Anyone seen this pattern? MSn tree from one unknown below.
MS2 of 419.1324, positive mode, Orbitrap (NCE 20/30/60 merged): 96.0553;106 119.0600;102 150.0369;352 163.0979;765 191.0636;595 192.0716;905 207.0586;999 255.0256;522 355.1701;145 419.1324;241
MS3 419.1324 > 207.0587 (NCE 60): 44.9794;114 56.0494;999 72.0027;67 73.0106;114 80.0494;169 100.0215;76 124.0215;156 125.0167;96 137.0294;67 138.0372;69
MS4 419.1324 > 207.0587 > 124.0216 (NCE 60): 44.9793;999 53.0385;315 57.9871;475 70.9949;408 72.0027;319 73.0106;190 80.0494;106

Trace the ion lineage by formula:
C18H23N6O2S2+ -(C8H12N4OS)-> C10H11N2OS+ -(C4H5NO)-> C6H6NS+
adduct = [M+H]+
formula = C18H22N6O2S2
class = Organoheterocyclic compounds > Diazinanes > Piperazines
smiles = Cc1csc(-c2cc(S(=O)(=O)N3CCN(c4ncccn4)CC3)c(C)n2C)n1
